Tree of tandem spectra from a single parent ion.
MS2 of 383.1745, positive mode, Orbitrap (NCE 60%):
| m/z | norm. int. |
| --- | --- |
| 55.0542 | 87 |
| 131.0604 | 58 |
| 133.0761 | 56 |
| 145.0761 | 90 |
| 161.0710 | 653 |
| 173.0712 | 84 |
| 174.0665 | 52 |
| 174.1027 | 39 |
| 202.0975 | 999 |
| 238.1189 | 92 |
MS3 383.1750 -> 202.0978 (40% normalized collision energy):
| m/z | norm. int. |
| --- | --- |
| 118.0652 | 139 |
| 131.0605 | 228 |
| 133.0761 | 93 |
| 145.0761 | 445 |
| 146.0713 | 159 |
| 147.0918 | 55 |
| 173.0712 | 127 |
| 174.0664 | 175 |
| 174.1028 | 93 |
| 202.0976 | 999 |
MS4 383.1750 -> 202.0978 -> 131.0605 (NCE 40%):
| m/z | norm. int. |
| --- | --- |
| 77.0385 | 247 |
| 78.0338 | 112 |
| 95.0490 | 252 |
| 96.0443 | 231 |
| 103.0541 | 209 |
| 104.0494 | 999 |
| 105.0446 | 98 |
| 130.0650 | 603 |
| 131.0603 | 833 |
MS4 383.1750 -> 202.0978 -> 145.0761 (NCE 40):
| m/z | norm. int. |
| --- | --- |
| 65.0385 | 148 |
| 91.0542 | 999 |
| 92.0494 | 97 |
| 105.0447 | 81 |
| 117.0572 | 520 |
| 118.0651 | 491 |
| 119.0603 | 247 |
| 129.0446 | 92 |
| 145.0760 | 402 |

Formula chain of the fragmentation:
C17H27N4O4S+ -(C6H15NO3S)-> C11H12N3O+ -(C3H5NO)-> C8H7N2+
C17H27N4O4S+ -(C6H15NO3S)-> C11H12N3O+ -(C2H3NO)-> C9H9N2+
Adduct: [M+H]+. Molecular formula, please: C17H26N4O4S. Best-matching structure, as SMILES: CC(=O)NCC1CCn2ncc(C(=O)NS(=O)(=O)C3CCCCC3)c2C1.
